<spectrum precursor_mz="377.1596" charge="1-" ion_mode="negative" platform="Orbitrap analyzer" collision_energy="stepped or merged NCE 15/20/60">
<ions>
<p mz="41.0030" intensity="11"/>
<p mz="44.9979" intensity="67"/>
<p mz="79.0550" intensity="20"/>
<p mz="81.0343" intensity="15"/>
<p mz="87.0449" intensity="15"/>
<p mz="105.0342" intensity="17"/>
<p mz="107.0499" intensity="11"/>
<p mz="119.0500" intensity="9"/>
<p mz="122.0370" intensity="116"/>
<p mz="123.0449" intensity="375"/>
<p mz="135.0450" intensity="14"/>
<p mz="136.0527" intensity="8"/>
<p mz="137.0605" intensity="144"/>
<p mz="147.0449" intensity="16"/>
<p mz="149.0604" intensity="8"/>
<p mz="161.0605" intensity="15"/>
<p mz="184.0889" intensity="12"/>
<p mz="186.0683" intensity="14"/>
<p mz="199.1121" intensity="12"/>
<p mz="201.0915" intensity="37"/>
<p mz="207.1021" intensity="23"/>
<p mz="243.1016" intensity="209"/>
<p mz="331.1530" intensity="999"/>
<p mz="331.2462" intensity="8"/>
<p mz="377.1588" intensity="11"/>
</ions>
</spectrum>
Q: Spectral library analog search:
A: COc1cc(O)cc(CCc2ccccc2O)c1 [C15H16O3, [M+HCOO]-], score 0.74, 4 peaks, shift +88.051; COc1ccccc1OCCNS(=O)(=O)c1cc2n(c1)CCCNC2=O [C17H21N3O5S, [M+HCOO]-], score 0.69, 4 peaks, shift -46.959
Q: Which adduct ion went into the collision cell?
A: [M+HCOO]-
Q: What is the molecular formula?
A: C19H24O5
Q: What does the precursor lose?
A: CH2O2 (formic acid from the adduct) to 331.1530
Q: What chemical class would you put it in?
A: Diphenylethers
Q: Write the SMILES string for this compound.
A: Cc1cc(O)cc(Oc2cc(C)c(CC(O)C(C)(C)O)c(O)c2)c1
